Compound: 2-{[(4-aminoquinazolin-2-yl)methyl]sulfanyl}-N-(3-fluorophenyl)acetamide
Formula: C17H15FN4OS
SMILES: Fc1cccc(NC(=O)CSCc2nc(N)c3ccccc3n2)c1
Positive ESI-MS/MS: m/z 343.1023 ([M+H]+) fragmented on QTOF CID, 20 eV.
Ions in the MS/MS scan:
strong (>30%): 190.044 343.103
medium (5-30%): 192.041 204.059 232.055
weak (<5%): 160.087
